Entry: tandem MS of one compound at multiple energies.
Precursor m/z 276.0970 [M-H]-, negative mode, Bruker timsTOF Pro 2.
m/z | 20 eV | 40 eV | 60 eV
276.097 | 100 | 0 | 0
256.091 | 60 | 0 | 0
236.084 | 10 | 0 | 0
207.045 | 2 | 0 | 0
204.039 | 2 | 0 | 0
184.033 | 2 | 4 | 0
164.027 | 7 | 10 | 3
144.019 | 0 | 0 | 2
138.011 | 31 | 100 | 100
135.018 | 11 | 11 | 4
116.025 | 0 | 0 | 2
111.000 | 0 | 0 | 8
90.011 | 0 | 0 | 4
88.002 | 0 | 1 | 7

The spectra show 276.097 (C11H13F3N3O2-) as the strongest signal at low energy, with 138.011 (C5HFN3O-) taking its place at high energy.
1. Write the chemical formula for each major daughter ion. 256.091 C11H12F2N3O2-; 164.027 C7H3FN3O-; 138.011 C5HFN3O-; 135.018 C4H2F3N2-
2. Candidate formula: C11H14F3N3O2
3. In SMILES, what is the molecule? CCOC1CC(NC(=O)c2nc[nH]c2C(F)(F)F)C1
4. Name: N-[(1s,3s)-3-ethoxycyclobutyl]-5-(trifluoromethyl)-1H-imidazole-4-carboxamide
